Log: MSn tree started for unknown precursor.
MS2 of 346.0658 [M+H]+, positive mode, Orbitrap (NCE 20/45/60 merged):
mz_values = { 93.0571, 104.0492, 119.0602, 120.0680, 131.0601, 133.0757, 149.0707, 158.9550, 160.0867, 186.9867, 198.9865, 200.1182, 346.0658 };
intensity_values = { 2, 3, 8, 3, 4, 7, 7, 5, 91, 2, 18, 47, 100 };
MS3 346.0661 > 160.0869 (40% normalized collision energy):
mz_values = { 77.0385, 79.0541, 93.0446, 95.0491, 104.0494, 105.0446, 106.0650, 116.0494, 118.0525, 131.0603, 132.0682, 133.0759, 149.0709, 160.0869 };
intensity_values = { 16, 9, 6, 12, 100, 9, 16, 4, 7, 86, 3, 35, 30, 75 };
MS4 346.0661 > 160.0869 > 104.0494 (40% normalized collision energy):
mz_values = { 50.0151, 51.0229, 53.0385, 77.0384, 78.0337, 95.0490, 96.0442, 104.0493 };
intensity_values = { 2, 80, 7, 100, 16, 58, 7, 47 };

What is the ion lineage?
C15H17BrN5+ -(C6H7BrN2)-> C9H10N3+ -(C2H4N2)-> C7H6N+
Q: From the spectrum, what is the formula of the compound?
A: C15H16BrN5
Q: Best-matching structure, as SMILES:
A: Cc1cc(C)c(C#N)c(N2CC(Cn3cc(Br)cn3)C2)n1
